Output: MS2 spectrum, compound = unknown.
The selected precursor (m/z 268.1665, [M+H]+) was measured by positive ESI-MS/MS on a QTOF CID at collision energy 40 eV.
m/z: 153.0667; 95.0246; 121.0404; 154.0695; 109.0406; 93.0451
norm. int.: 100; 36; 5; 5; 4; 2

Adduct [M+H]+ -> M = 268.1665 - 1.0073 = 267.1592 Da
Against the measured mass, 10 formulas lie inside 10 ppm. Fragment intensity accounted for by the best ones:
C11H26NO4P -2.7 ppm, 97%
C12H26ClNO3 -3.4 ppm, 96%
C13H21N3O3 +3.5 ppm, 97%
C8H22ClN7O +6.7 ppm, 66%
Rather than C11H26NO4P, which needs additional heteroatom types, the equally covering C13H21N3O3 is selected (+3.5 ppm, RDBE 5).
Consistent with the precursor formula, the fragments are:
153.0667 C7H9N2O2+, loss of C6H13NO
121.0404 C6H5N2O+, loss of C7H17NO2
109.0406 C5H5N2O+, loss of C8H17NO2
95.0246 C4H3N2O+, loss of C9H19NO2
Substructure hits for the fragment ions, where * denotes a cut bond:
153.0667 *C(=O)c1ccn(CCOC)n1
121.0404 *CCn1ccc(C(*)=O)n1
95.0246 *C(=O)c1ccn(*)n1
Which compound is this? 4-[1-(2-methoxyethyl)-1H-pyrazole-3-carbonyl]-6-methyl-1,4-oxazepane, C13H21N3O3, SMILES O1CCN(C(=O)c2ccn(CCOC)n2)CC(C)C1.
